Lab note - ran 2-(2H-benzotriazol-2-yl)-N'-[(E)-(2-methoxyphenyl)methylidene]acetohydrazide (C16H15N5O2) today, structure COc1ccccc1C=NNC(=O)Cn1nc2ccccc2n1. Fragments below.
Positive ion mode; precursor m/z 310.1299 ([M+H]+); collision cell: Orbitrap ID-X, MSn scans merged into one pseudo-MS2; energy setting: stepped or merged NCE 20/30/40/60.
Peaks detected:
mz,intensity,formula
79.0541,135,C6H7+
91.0541,235,C7H7+
95.0489,164,C6H7O+
106.0650,125,C7H8N+
107.0490,265,C7H7O+
119.0490,209,C8H7O+
121.0647,254,
134.0599,252,C8H8NO+
136.0757,157,C8H10NO+
147.0552,173,C8H7N2O+
149.0709,245,C8H9N2O+
163.0865,724,C9H11N2O+
191.0815,999,C10H11N2O2+
192.0894,169,C10H12N2O2+
254.1289,271,
310.1300,328,C16H16N5O2+
